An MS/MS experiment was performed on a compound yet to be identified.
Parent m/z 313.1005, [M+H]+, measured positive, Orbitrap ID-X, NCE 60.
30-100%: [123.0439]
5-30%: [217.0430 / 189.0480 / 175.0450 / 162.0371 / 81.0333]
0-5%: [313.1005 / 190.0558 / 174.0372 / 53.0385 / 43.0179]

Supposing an [M+H]+ ion, M works out to 313.1005 - 1.0073 = 312.0932 Da.
How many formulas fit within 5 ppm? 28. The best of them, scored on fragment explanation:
C17H16N2O2S -0.1 ppm, 100%
C11H15F3N2O5 -0.3 ppm, 100%
C14H17FN2O3S -3.7 ppm, 100%
The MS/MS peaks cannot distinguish C17H16N2O2S from C11H15F3N2O5. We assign C17H16N2O2S (-0.1 ppm error, RDBE 11).
Main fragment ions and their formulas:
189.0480 C10H9N2S+, loss of C7H8O2
175.0450 C10H9NS+, loss of C7H8NO2
162.0371 C9H8NS+, loss of C8H9NO2
123.0439 C7H7O2+, loss of C10H10N2S
81.0333 C5H5O+, loss of C12H12N2OS
These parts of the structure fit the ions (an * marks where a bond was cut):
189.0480 *NCc1ccnc(-c2ccsc2)c1
175.0450 *Cc1ccnc(-c2ccsc2)c1
162.0371 *c1ccnc(-c2ccsc2)c1
123.0439 *C(=O)c1cc(C)oc1C
Answer: C17H16N2O2S, c1(C(=O)NCc2ccnc(-c3ccsc3)c2)cc(C)oc1C
